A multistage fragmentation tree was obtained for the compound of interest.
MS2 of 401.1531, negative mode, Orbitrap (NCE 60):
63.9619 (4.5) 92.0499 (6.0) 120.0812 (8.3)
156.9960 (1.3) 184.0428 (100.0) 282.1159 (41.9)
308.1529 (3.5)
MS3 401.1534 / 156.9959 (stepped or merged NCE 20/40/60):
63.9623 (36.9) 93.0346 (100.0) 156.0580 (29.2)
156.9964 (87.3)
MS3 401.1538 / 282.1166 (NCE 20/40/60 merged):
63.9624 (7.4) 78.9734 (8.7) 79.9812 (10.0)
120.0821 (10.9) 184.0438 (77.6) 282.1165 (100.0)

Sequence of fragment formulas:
C21H25N2O4S-, minus C15H20N2O gives C6H5O3S-
C21H25N2O4S-, minus C7H5NO gives C14H20NO3S-
{"adduct": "[M-H]-", "formula": "C21H26N2O4S", "smiles": "Cc1ccc(C)c(S(=O)(=O)NC2CCCC(OC(=O)Nc3ccccc3)C2)c1"}
